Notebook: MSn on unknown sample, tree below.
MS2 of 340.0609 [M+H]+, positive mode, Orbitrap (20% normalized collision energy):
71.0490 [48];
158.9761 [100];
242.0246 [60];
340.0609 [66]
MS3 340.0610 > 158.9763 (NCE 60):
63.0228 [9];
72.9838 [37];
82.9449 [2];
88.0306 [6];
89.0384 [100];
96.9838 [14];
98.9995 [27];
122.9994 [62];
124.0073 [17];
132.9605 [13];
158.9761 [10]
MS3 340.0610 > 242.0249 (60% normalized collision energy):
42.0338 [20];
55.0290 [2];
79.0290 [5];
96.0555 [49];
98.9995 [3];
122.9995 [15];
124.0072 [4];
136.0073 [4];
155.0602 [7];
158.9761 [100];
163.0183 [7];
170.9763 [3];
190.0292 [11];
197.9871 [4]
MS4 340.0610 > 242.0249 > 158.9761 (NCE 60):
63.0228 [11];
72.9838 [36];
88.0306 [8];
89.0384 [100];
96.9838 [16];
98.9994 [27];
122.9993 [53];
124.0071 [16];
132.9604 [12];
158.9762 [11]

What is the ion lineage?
C15H16Cl2N3O2+ -(C8H11N3O2)-> C7H5Cl2+
C15H16Cl2N3O2+ -(C5H6O2)-> C10H10Cl2N3+ -(C3H5N3)-> C7H5Cl2+
Suggest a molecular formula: C15H15Cl2N3O2. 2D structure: C1CCC(C(=O)Nc2cnn(Cc3ccc(Cl)c(Cl)c3)c2)O1.
